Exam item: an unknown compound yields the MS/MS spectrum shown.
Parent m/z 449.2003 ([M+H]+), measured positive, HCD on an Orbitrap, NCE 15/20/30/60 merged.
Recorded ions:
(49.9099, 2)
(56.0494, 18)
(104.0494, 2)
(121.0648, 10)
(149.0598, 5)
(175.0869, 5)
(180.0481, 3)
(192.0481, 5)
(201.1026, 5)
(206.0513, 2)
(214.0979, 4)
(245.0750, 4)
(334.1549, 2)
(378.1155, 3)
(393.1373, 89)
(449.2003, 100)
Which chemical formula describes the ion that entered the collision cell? C25H29N4O2S+. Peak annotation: 393.1373 C21H21N4O2S+; 245.0750 C13H13N2OS+; 175.0869 C10H11N2O+. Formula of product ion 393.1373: C21H21N4O2S+. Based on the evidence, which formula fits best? C25H28N4O2S. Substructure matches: methoxy, benzene ring, pyrazole, thiazole. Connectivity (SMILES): COc1ccc(-n2c(C(C)(C)C)csc2=Nc2c(C)n(C)n(-c3ccccc3)c2=O)cc1.
